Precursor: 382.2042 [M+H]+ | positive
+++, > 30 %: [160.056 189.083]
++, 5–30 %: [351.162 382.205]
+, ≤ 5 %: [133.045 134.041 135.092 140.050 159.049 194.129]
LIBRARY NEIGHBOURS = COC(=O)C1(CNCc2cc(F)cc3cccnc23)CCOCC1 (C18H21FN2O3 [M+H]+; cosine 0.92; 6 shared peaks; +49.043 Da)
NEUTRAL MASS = 381.1965
CANDIDATE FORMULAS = C18H33F2NOS2 (-0.6 ppm), C21H24FN5O (+1.1 ppm), C16H27N7O2S (+5.8 ppm), C18H28FN5OS (-7.7 ppm); 51 CHNOPSFCl formulas within 10 ppm
FORMULA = C21H24FN5O
PRECURSOR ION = C21H25FN5O+
FRAGMENTS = 351.162 C20H20FN4O+, 189.083 C11H10FN2+, 160.056 C10H7FN+
SMILES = Cc1c(C2C(CNCc3ccc(F)c4cccnc34)CC(=O)N2C)cnn1C
INSTRUMENT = Bruker timsTOF Pro 2
COLLISION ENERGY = stepped 20/40/60 eV
CCS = 191.2
